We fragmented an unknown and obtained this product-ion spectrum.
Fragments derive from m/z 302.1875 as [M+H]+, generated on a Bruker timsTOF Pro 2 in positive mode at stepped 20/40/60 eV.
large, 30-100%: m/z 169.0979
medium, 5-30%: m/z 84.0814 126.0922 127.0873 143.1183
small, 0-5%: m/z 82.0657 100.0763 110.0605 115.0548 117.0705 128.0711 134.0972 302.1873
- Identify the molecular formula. C17H23N3O2
- Proposed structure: c1cccc(C2CC2NC(=O)N2CCCC(NC(C)=O)C2)c1
